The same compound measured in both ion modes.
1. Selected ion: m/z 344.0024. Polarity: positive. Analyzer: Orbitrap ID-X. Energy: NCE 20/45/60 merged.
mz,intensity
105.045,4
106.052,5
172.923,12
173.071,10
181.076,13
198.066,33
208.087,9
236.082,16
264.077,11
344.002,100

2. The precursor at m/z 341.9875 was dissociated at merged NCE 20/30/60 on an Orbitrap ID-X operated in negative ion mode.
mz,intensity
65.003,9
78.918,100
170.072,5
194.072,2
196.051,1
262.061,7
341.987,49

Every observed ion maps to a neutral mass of 342.9951 from 344.0024 as [M+H]+; 342.9948 from 341.9875 as [M-H]-.
- Elemental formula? C15H10BrN3O2
- Exercise: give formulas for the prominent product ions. from the [M-H]- precursor, 262.061 C15H8N3O2-; 170.072 C10H8N3-; 78.918 Br-; 65.003 C4HO-
- Molecular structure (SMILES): O=C(Nc1cnc(-c2ccccc2)nc1)c1ccc(Br)o1
